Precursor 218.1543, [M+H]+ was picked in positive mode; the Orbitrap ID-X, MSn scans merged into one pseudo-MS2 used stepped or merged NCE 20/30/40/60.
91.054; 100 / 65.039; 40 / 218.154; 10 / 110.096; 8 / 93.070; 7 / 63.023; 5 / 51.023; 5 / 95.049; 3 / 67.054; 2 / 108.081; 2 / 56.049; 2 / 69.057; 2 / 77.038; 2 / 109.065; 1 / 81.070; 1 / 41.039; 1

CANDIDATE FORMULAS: C14H19NO (+1.7 ppm), C11H20FNO2 (-3.6 ppm)
FORMULA: C14H19NO
FRAGMENTS: 110.096 C7H12N+; 91.054 C7H7+; 65.039 C5H5+
SMILES: NC1C2CCCC2C1OCc1ccccc1
